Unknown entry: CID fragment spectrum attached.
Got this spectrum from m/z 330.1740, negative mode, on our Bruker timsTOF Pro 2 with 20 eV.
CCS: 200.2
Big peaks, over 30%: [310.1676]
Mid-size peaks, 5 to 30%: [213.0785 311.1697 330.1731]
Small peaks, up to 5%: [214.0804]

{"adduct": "[M-H]-", "formula": "C17H22FN5O", "smiles": "Cc1cc(C)n(-c2ccc(NC(=O)N3CCCC(C)(F)C3)cn2)n1"}
